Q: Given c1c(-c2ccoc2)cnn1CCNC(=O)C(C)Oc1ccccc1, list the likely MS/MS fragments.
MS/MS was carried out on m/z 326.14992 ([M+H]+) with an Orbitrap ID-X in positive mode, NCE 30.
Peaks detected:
mz | INTENSITY
44.04928 | 3
98.05966 | 3
99.06744 | 34
121.06443 | 15
192.10181 | 100
326.15067 | 3
